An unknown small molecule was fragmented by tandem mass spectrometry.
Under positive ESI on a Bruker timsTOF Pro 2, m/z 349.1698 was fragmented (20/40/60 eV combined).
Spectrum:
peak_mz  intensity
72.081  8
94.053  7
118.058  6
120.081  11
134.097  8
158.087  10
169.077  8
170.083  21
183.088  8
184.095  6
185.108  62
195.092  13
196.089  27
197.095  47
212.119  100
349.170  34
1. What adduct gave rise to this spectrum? [M+H]+
2. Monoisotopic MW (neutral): 348.1620
3. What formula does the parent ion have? C17H25N4O2S+
4. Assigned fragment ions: 212.119 C13H14N3+, 196.089 C12H10N3+, 195.092 C13H11N2+, 134.097 C9H12N+, 120.081 C8H10N+, 94.053 C5H6N2+, 72.081 C4H10N+
5. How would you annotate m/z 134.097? C9H12N+
6. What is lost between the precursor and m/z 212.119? C4H11NO2S
7. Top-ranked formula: C17H24N4O2S
8. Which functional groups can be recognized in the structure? aniline nitrogen, sulfonamide, benzene ring, pyrimidine
9. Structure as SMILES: CCN(CC)S(=O)(=O)c1cc(C)c(C)c(NCc2ncccn2)c1
